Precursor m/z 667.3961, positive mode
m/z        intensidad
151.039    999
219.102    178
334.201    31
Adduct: [2M+H]+
Formula: C19H27NO4
Fragments: 334.201 C19H28NO4+, 219.102 C13H15O3+, 151.039 C8H7O3+
Groups: amide, methoxy, benzene ring, piperidine
Name: 1-[4-(cyclopentyloxy)-3-methoxybenzoyl]-4-methoxypiperidine
Smiles: COc1cc(C(=O)N2CCC(OC)CC2)ccc1OC1CCCC1
Instrument: Bruker timsTOF Pro 2
Collision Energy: 60 eV
Ccs: 268.0
